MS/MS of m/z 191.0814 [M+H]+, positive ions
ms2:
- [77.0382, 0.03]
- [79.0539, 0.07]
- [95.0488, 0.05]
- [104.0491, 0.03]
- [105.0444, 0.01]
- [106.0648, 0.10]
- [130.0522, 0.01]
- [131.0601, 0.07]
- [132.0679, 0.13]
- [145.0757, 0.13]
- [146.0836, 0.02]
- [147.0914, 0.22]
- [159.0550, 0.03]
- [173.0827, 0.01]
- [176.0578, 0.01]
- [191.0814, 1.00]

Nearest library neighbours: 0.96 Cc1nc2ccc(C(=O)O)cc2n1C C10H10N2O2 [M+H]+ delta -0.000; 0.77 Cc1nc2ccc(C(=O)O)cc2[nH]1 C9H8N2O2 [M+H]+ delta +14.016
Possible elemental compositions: C10H10N2O2 (-0.5 ppm), C5H11ClN6 (+4.0 ppm)
So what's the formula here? C10H10N2O2
Neutral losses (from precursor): CO2 (carbon dioxide) to 147.0914; CH2O2 (formic acid (or H2O + CO)) to 145.0757
Are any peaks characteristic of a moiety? 77.0382 = phenyl
Tentative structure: Cc1nc2cc(C(=O)O)ccc2n1C
Instrument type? Orbitrap ID-X
Collision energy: NCE 20/45/60 merged
